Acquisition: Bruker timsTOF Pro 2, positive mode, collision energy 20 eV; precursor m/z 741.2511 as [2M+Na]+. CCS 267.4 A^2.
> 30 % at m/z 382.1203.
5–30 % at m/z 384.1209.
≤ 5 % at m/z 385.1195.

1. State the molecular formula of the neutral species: C18H21N3O3S
